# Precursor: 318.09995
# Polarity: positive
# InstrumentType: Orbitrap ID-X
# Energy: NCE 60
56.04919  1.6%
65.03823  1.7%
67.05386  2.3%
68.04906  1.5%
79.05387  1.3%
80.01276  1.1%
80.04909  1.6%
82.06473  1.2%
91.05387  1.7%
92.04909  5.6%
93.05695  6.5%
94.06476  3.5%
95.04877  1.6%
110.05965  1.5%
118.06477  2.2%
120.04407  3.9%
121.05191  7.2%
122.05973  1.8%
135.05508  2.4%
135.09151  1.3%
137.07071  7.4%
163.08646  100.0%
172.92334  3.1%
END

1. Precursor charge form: [M+H]+
2. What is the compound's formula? C16H16ClN3O2
3. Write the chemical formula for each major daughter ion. 163.08646 C9H11N2O+; 137.07071 C7H9N2O+; 120.04407 C7H6NO+; 94.06476 C6H8N+; 93.05695 C6H7N+; 92.04909 C6H6N+
